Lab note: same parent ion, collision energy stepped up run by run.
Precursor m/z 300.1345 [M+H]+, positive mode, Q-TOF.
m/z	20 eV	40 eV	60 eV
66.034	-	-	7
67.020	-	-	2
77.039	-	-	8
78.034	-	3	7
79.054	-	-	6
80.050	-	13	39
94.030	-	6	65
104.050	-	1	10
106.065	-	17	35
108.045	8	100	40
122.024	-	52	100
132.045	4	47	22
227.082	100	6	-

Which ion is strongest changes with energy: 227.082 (C13H11N2O2+) at the low end, 122.024 (C6H4NO2+) at the high end.
Fragmentation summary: 227.082 C13H11N2O2+; 132.045 C8H6NO+; 122.024 C6H4NO2+; 108.045 C6H6NO+; 106.065 C7H8N+; 104.050 C7H6N+; 94.030 C5H4NO+; 80.050 C5H6N+
Neutral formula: C16H17N3O3
Resolved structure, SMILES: O=C(Nc1ccccc1CN(C)C(C)=O)c1cccnc1O
